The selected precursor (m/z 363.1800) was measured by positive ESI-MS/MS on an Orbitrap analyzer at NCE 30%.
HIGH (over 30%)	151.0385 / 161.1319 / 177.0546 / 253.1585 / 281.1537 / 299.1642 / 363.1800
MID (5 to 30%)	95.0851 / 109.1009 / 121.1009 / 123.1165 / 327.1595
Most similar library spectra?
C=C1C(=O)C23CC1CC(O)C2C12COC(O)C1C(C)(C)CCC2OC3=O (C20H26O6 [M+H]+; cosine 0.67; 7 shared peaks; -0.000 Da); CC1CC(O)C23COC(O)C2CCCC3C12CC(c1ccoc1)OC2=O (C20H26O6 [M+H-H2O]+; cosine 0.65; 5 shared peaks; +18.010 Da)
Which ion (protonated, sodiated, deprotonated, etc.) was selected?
[M+H]+
Formula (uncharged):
C20H26O6
How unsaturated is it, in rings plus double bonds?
8
State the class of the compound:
Lipids and lipid-like molecules > Prenol lipids
Top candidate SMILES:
C=C1C(=O)C23C(=O)OC4CCC(C)(C)C5C(O)OCC45C2CCC1C3O
Identify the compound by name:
Enmein, 13-deoxy-19-hydroxy-, (19R)-
